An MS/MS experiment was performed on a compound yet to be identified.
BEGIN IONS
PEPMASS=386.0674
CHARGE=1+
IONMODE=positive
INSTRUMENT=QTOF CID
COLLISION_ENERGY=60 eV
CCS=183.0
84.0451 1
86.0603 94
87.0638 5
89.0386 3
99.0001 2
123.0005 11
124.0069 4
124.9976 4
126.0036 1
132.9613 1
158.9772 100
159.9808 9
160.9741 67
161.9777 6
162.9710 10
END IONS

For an [M+H]+ ion, the uncharged species has mass 386.0674 - 1.0073 = 385.0601 Da.
There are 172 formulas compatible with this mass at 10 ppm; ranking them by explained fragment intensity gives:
C11H14ClF2N5O6 +0.1 ppm, 98%
C10H14F3N7O2S2 -0.3 ppm, 98%
C9H17Cl2N9O2S -0.5 ppm, 98%
C16H17Cl2N3O4 +1.3 ppm, 96%
Candidate C16H17Cl2N3O4 preferred (+1.3 ppm, RDBE 9); candidates such as C11H14ClF2N5O6 achieve the same coverage only with more heteroatom kinds.
Reading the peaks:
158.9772 C7H5Cl2+, loss of C9H13N3O4
123.0005 C7H4Cl+, loss of C9H14ClN3O4
89.0386 C7H5+, loss of C9H13Cl2N3O4
86.0603 C4H8NO+, loss of C12H10Cl2N2O3
Pieces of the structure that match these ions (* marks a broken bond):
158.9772 *Cc1c(Cl)cccc1Cl
86.0603 *C1COCCN1*
The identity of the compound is COCc1nc(C2COCCN2C(=O)Cc2c(Cl)cccc2Cl)no1, formula C16H17Cl2N3O4.
